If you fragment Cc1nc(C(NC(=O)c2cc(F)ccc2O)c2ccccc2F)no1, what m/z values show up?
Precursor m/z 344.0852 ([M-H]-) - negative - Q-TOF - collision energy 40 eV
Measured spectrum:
Mass Abundance
83.0258 1.00
111.0248 0.03
136.0202 0.09
144.0567 0.09
154.0296 0.02
